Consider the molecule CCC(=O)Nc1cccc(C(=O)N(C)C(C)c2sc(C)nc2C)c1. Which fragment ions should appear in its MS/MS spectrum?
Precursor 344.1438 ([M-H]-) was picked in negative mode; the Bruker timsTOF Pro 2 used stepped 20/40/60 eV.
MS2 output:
- strong, 30-100%: 149.073 205.099
- medium, 5-30%: 92.051 147.069 148.077 344.144
- weak, 0-5%: 118.030
